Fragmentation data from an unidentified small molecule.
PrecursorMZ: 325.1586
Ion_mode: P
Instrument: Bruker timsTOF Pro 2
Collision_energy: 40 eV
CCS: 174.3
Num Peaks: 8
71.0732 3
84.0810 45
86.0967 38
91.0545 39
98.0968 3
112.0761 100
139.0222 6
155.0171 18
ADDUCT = [M+H]+
NEUTRAL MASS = 324.1508
PRECURSOR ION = C16H25N2O3S+
FRAGMENTS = 112.0761 C6H10NO+; 91.0545 C7H7+; 84.0810 C5H10N+
FORMULA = C16H24N2O3S
RDBE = 6
GROUPS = urea, benzene ring
NAME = 3-methyl-1-[1-(4-methylbenzenesulfonyl)propan-2-yl]-3-(2-methylprop-2-en-1-yl)urea
SMILES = C=C(C)CN(C)C(=O)NC(C)CS(=O)(=O)c1ccc(C)cc1
